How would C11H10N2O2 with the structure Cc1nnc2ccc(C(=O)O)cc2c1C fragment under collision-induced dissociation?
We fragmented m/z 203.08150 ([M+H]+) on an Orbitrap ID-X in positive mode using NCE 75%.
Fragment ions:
1) m=65.03864;h=304
2) m=89.03869;h=369
3) m=90.04657;h=222
4) m=91.05435;h=1000
5) m=95.04932;h=155
6) m=103.05441;h=106
7) m=115.05446;h=317
8) m=116.04977;h=174
9) m=117.05752;h=522
10) m=128.06227;h=147
11) m=130.06543;h=123
12) m=157.07640;h=149 (C10H9N2+)
